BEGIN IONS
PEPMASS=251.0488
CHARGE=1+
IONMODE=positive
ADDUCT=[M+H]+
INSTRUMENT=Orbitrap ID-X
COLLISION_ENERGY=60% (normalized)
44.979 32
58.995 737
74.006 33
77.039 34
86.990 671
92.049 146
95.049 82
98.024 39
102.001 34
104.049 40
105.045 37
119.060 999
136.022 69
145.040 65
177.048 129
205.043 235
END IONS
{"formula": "C11H10N2O3S", "smiles": "O=C(O)CC1SC(Nc2ccccc2)=NC1=O"}
